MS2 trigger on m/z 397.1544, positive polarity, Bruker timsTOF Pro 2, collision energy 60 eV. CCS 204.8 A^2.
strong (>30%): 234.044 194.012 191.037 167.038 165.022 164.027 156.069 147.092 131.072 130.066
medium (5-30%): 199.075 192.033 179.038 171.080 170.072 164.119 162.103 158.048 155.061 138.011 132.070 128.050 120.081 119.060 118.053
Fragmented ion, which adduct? [M+H]+. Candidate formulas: C16H30FN2O2PS2 (+0.2 ppm), C20H21ClN6O (+1.5 ppm), C18H25F4O3P (-1.6 ppm), C21H24N4S2 (+7.3 ppm); 138 CHNOPSFCl formulas within 10 ppm. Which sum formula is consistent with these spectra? C20H21ClN6O. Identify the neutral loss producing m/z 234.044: C9H13N3. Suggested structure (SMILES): Cc1cc(NC(=O)N2CCC(c3ccncn3)CC2)nn1-c1ccc(Cl)cc1.
